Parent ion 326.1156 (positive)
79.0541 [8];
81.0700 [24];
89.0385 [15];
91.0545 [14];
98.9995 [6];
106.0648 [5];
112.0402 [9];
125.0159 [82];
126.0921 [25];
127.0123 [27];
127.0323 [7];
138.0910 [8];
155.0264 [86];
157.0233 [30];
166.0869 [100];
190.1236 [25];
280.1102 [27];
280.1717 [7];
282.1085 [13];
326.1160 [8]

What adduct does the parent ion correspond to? [M+H]+. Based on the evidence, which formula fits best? C16H20ClNO4. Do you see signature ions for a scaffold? 125.0159 = chlorobenzyl. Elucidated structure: Cc1cc(Cl)ccc1OCC(=O)NC1CCC(C(=O)O)CC1. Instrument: Bruker timsTOF Pro 2. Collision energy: 20/40/60 eV combined. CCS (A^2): 179.7.
